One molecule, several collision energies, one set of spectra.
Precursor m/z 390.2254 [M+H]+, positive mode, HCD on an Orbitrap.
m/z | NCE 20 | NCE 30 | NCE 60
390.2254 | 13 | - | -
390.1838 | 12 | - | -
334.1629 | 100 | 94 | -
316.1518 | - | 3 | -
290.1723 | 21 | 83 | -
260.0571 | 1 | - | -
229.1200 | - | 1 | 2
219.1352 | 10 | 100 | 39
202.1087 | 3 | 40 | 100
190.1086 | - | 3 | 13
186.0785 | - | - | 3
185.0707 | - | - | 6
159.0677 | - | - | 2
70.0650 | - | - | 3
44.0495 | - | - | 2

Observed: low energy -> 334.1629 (C14H20N7O3+) base peak; high energy -> 202.1087 (C10H12N5+) base peak.
Formula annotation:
C18H27N7O3
Structure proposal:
C(NC(=O)C(C)NC(=O)OC(C)(C)C)c1nnc2ccc(N3CCCC3)nn12
